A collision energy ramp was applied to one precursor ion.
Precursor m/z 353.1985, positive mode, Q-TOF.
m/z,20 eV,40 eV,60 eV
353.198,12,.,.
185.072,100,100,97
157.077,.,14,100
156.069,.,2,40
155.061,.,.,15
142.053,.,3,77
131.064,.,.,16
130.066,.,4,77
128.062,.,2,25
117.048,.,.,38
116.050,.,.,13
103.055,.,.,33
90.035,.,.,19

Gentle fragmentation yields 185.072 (C11H9N2O+) as the main ion, while stronger fragmentation makes 157.077 (C10H9N2+) the main ion.
1. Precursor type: [M+H]+
2. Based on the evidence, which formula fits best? C20H24N4O2
3. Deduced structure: Cc1cnn(-c2ccc(C(=O)N3CCC(NC(=O)C4CC4)CC3)cc2)c1
4. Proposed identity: N-{1-[4-(4-methyl-1H-pyrazol-1-yl)benzoyl]piperidin-4-yl}cyclopropanecarboxamide
